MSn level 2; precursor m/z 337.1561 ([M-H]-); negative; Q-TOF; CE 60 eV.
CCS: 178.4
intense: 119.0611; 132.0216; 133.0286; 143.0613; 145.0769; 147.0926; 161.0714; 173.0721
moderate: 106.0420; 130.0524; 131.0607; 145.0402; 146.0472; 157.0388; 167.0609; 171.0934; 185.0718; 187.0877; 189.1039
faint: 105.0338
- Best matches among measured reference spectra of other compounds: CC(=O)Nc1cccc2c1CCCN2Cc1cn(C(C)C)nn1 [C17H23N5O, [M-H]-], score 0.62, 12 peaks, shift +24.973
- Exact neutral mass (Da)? 338.1630
- Formula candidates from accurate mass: C20H22N2O3 (+1.0 ppm), C13H28ClN4O2P (-1.4 ppm), C15H28F2N2S2 (-8.3 ppm), C8H19F5N8O (+9.4 ppm), C17H32Cl2S (+9.5 ppm); 45 CHNOPSFCl formulas within 10 ppm
- What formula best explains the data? C20H22N2O3
- Structure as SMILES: COc1ccccc1CC(=O)N1CCCc2c(NC(C)=O)cccc21
